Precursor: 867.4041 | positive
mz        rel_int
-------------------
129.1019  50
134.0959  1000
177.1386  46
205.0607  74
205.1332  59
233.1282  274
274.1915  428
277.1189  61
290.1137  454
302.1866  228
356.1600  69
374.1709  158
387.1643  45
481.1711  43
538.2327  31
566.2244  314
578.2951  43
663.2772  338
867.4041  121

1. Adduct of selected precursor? [M+H]+
2. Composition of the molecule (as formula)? C45H54N8O10
3. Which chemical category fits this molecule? Peptidomimetics / Depsipeptides
4. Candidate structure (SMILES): CCC1NC(=O)C(NC(=O)c2ncccc2O)C(C)OC(=O)C(c2ccccc2)NC(=O)C2CC(=O)CCN2C(=O)C(Cc2ccc(N(C)C)cc2)N(C)C(=O)C2CCCN2C1=O
5. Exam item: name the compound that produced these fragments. Pristinamycin IA
6. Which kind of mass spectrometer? Orbitrap ID-X
7. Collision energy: NCE 20
